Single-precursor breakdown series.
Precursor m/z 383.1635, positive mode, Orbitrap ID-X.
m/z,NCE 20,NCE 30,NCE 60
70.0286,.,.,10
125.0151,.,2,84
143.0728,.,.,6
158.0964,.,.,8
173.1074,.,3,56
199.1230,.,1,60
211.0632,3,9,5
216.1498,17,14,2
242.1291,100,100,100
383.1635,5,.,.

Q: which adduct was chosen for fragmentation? [M+H]+
Major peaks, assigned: 242.1291 C14H16N3O+; 216.1498 C13H18N3+; 199.1230 C13H15N2+; 173.1074 C11H13N2+; 125.0151 C7H6Cl+
Give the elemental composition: C21H23ClN4O
SMILES: Cc1nn(CCNC(=O)NCc2ccc(Cl)cc2)c(C)c1-c1ccccc1
